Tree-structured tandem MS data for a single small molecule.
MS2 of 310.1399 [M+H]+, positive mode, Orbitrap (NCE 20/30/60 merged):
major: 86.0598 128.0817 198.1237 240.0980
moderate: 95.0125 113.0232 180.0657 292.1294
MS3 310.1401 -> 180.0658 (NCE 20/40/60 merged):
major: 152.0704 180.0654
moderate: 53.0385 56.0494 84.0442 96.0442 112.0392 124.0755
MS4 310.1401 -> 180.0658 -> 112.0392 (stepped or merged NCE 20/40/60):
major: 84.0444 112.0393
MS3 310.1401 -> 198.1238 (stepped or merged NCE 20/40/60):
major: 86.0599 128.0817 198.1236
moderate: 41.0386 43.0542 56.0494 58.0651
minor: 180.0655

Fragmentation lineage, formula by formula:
C14H20N3O5+ -(C5H10N2O2)-> C9H10NO3+ -(C4H4O)-> C5H6NO2+
C14H20N3O5+ -(C5H4O3)-> C9H16N3O2+
Question: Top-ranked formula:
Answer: C14H19N3O5
Question: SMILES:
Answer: CC(C)c1nc(C2CN(C(=O)C3(C(=O)O)CC3)CCO2)no1
